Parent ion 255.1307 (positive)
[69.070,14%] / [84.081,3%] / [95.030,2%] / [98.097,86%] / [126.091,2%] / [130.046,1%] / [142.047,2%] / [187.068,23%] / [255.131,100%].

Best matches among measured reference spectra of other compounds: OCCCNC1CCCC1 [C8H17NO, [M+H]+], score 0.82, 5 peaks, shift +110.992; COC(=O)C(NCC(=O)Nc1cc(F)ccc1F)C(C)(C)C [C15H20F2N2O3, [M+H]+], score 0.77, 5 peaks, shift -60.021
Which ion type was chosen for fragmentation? [M+H]+
Formula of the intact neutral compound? C13H16F2N2O
Structure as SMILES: NCC1CCN(C(=O)Cc2cccc(F)c2F)C1
Instrument: Bruker timsTOF Pro 2
CE: stepped 20/40/60 eV
Collision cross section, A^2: 162.4
